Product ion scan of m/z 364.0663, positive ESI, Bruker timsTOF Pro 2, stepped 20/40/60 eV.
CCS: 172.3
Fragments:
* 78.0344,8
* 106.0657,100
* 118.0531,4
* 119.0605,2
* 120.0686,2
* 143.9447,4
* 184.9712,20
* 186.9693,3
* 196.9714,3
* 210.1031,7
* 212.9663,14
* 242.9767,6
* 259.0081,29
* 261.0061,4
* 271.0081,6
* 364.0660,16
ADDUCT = [M+H]+
FORMULA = C16H18BrN3O2
RDBE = 9
SMILES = c1cccc(CCN(C)c2ccc(Br)c(C(=O)OCC)n2)n1
